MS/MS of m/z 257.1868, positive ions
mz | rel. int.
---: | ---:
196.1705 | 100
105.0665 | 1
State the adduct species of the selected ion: [M+H]+. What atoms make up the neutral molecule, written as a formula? C13H24N2O3. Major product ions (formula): 196.1705 C12H22NO+. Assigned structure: CC1(C)CCC(CC(=O)NCCOC(N)=O)CC1. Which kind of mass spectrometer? Bruker timsTOF Pro 2. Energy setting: 20 eV. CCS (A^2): 164.3.
